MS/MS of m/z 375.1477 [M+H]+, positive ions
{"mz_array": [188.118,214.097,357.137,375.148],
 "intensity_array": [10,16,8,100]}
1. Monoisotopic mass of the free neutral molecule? 374.1413
2. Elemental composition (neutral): C18H22N4O3S
3. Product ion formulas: 357.137 C18H21N4O2S+; 214.097 C12H12N3O+
4. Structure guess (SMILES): Cc1c(NC(=O)c2ccc(S(=O)(=O)N3CCCC3)cc2)n[nH]c1C1CC1
5. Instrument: Orbitrap ID-X
6. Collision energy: 20% (normalized)
